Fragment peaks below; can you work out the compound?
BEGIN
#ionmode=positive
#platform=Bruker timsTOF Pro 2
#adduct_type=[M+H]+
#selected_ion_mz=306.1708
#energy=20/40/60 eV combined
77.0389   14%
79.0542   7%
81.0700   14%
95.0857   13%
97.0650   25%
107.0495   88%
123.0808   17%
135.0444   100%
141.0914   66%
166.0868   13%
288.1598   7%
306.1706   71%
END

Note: [M+H]+ assumed; M = 306.1708 - 1.0073 = 305.1635 Da.
Of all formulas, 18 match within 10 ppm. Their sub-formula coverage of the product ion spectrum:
C10H23N7O2S +0.4 ppm, 71%
C17H23NO4 +2.7 ppm, 100%
C11H24N5O3P +6.1 ppm, 73%
Assigned: C17H23NO4; ppm error +2.7; rings + double bonds 7.
MS2 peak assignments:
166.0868 C9H12NO2+, loss of C8H12O2
141.0914 C8H13O2+, loss of C9H11NO2
135.0444 C8H7O2+, loss of C9H17NO2
123.0808 C8H11O+, loss of C9H13NO3
107.0495 C7H7O+, loss of C10H17NO3
97.0650 C6H9O+, loss of C11H15NO3
95.0857 C7H11+, loss of C10H13NO4
81.0700 C6H9+, loss of C11H15NO4
77.0389 C6H5+, loss of C11H19NO4; phenyl
Interpreted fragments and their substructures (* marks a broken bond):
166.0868 *N(C)Cc1ccc(C(=O)O)cc1
141.0914 *C(=O)CCC1CCCCO1
135.0444 *Cc1ccc(C(=O)O)cc1
107.0495 *C(=O)c1ccc(*)cc1
Conclusion: 4-{[N-methyl-3-(oxan-2-yl)propanamido]methyl}benzoic acid, C17H23NO4, CN(Cc1ccc(C(=O)O)cc1)C(=O)CCC1CCCCO1.
